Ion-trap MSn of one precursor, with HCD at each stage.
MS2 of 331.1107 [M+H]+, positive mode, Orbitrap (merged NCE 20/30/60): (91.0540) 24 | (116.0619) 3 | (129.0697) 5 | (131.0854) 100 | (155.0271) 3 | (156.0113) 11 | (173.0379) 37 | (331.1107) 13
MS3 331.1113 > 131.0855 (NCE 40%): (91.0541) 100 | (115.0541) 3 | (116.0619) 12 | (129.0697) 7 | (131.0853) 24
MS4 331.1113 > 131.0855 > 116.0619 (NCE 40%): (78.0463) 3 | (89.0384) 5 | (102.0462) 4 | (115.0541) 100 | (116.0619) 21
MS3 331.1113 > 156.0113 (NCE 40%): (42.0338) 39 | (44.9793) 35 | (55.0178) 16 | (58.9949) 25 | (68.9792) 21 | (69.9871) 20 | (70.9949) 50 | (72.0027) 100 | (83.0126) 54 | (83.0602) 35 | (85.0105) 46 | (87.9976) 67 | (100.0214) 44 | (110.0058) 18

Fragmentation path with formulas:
C17H19N2O3S+ -(C7H8N2O3S)-> C10H11+ -(CH3)-> C9H8+
C17H19N2O3S+ -(C11H13NO)-> C6H6NO2S+
1. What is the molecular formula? C17H18N2O3S
2. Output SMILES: Cc1nc(CNC(=O)C2CCCc3ccccc32)sc1C(=O)O
